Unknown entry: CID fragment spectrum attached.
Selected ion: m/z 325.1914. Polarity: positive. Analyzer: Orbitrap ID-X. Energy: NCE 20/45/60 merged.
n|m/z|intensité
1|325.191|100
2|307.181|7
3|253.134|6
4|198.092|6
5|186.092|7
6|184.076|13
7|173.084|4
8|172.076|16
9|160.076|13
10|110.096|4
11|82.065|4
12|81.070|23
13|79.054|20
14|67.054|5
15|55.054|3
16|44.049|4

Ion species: [M+H]+. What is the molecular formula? C20H24N2O2. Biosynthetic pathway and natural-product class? Alkaloids; Tryptophan alkaloids. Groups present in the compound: alcohol, methoxy, tertiary amine, benzene ring, pyridine, piperidine. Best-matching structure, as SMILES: C=CC1CN2CCC1CC2C(O)c1ccnc2ccc(OC)cc12.
